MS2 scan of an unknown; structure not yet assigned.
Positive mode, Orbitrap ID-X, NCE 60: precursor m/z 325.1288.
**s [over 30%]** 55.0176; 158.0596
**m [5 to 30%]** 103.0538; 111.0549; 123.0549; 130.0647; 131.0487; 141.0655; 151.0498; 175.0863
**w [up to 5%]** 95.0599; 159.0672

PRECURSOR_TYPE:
[M+H]+
Identify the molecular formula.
C17H16N4O3
Structural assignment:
C(C(=O)NCc1ccc(-c2ccoc2)nc1)n1cnc(C)cc1=O
